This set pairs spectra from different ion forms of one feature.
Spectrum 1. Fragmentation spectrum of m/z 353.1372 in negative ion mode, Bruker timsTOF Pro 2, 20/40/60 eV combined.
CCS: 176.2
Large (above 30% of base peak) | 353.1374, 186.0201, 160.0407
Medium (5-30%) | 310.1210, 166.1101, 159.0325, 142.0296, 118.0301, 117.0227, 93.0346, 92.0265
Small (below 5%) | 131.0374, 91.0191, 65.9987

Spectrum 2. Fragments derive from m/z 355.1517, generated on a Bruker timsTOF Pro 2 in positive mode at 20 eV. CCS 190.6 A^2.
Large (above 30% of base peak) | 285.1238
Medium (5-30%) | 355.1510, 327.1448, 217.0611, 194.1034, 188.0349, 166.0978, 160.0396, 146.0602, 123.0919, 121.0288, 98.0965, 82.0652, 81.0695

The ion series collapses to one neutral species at 354.1445 from 353.1372 as [M-H]-; 354.1444 from 355.1517 as [M+H]+.
1. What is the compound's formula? C17H18N6O3
2. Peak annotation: from the [M-H]- precursor, 186.0201 C10H4NO3-; 166.1101 C7H12N5-; 160.0407 C9H6NO2-; 142.0296 C9H4NO-; 93.0346 C6H5O-
3. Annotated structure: O=C(c1cc(-c2cccc(O)c2)on1)N1CCC(Cc2nnn[nH]2)CC1
4. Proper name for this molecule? 3-(3-{4-[(1H-1,2,3,4-tetrazol-5-yl)methyl]piperidine-1-carbonyl}-1,2-oxazol-5-yl)phenol
